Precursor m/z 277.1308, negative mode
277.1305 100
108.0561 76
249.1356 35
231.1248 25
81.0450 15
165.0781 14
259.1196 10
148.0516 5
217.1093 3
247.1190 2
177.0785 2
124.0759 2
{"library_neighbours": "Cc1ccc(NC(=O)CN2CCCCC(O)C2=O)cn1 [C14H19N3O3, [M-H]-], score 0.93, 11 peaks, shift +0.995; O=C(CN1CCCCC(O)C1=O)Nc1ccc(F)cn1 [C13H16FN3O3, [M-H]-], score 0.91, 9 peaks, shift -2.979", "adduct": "[M-H]-", "neutral_mass": "278.1379", "candidate_formulas": "C13H18N4O3 (+0.7 ppm), C11H20F2N4S (+1.4 ppm), C11H23N2O4P (-5.3 ppm), C12H23ClN2O3 (-5.9 ppm), C11H17F3N4O (+9.5 ppm); 13 CHNOPSFCl formulas within 10 ppm", "formula": "C13H18N4O3", "neutral_losses": "CO (carbon monoxide) to 249.1356", "groups": "amide; lactam; alcohol; pyrimidine", "name": "2-(3-hydroxy-2-oxoazepan-1-yl)-N-(2-methylpyrimidin-5-yl)acetamide", "smiles": "Cc1ncc(NC(=O)CN2CCCCC(O)C2=O)cn1", "instrument": "Bruker timsTOF Pro 2", "collision_energy": "20/40/60 eV combined", "ccs": "187.8"}
